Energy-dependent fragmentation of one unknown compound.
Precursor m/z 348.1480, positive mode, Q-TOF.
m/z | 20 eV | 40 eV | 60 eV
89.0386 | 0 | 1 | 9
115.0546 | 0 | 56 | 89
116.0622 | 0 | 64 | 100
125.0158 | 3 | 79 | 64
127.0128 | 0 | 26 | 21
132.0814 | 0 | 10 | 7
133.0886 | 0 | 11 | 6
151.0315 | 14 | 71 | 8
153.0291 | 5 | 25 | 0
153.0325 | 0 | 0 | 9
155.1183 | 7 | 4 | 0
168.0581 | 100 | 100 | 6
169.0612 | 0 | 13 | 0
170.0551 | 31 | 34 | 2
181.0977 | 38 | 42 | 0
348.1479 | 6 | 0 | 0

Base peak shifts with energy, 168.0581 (C9H11ClN+) first, then 116.0622 (C9H8+) at the top of the ramp.
Identify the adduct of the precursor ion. [M+H]+
Exercise: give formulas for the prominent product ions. 181.0977 C9H13N2O2+; 168.0581 C9H11ClN+; 151.0315 C9H8Cl+; 133.0886 C9H11N+; 132.0814 C9H10N+; 125.0158 C7H6Cl+; 116.0622 C9H8+; 115.0546 C9H7+
Which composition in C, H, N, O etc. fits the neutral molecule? C18H22ClN3O2
Deduced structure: c1(C)noc(C)c1CCCNC(=O)NC1CC1c1cccc(Cl)c1
What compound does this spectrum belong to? 3-[2-(3-chlorophenyl)cyclopropyl]-1-[3-(3,5-dimethyl-1,2-oxazol-4-yl)propyl]urea
